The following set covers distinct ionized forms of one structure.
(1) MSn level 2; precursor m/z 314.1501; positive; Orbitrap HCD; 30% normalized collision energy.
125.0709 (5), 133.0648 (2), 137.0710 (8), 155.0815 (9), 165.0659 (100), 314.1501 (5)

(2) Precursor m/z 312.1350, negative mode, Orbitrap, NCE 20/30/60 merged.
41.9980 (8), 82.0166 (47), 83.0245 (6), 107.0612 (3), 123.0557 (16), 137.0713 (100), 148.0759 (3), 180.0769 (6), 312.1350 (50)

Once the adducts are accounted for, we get 313.1428 from 314.1501 as [M+H]+; 313.1423 from 312.1350 as [M-H]-.
- Provide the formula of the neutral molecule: C17H19N3O3
- What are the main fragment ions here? from the [M+H]+ precursor, 165.0659 C8H9N2O2+; 137.0710 C7H9N2O+; 125.0709 C6H9N2O+
- Output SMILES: Cc1ncn(CC(=O)NCC2COc3ccccc32)c(=O)c1C
